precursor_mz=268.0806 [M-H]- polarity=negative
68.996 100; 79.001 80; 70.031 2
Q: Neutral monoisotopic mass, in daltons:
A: 269.0875
Q: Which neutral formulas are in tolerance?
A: C10H14F3NO4 (+1.4 ppm), C13H16FNO2S (-2.6 ppm), C10H18Cl2FN3 (+6.3 ppm), C12H15NO6 (-7.7 ppm), C7H14F2N5O2P (+9.5 ppm); 22 CHNOPSFCl formulas within 10 ppm
Q: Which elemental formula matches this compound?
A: C10H14F3NO4
Q: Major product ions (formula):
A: 79.001 C2HF2O-, 68.996 CF3-
Q: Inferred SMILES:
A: C1CN(C(=O)CCOCC(F)(F)F)CC1C(=O)O
Q: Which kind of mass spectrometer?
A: Bruker timsTOF Pro 2
Q: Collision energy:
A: 60 eV
Q: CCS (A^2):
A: 156.3
